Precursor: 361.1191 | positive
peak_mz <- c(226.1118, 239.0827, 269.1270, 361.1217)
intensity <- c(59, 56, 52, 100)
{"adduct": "[M+Na]+", "formula": "C16H22N2O4S", "fragments": "269.1270 C14H18N2NaO2+", "smiles": "COc1ccc(N2CCCS2(=O)=O)cc1NC(=O)C1CCCC1", "instrument": "Orbitrap ID-X", "collision_energy": "NCE 45%"}
